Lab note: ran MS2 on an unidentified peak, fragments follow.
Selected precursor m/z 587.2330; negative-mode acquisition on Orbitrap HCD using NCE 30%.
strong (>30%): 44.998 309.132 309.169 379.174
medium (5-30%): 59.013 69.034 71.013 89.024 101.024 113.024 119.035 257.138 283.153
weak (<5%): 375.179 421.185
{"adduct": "[M+HCOO]-", "neutral_mass": "542.2363", "precursor_ion": "C27H39O14-", "fragments": "379.174 C20H27O7-; 309.169 C17H25O5-; 309.132 C16H21O6-; 89.024 C3H5O3-; 44.998 CHO2-", "diagnostic_ions": "113.024 = hexuronic-acid or hexose ring fragment, 59.013 = acetate or sugar cross-ring ion", "formula": "C26H38O12", "rdbe": "8", "class": "Carbohydrates and carbohydrate conjugates", "np_class": "Terpenoids > Monoterpenoids > Secoiridoid monoterpenoids", "groups": "lactone, alcohol, glycoside", "smiles": "CC=C1C(OC2OC(CO)C(O)C(O)C2O)OC=C2C(=O)OC3CC(C(C)CO)C(COC(=O)CC21)C3C", "name": "Jasminin", "reported_from": "Jasminum mesnyi, Jasminum sambac, among others"}
